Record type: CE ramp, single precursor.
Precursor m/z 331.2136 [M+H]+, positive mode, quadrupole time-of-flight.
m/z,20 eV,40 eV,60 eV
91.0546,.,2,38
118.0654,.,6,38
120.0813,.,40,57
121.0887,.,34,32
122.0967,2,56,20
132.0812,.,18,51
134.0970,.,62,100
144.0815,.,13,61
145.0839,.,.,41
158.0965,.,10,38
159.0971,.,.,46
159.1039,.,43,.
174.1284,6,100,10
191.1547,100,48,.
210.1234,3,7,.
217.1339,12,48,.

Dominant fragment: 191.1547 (C12H19N2+) at low energy, 134.0970 (C9H12N+) at high energy.
Which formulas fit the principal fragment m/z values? 217.1339 C13H17N2O+; 191.1547 C12H19N2+; 174.1284 C12H16N+; 159.1039 C11H13N+; 158.0965 C11H12N+; 144.0815 C10H10N+; 134.0970 C9H12N+; 132.0812 C9H10N+
Elemental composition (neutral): C18H26N4O2
Molecular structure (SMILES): C1(=O)C(NC(=O)N2Cc3ccccc3N(C)CC2CC)CCN1C
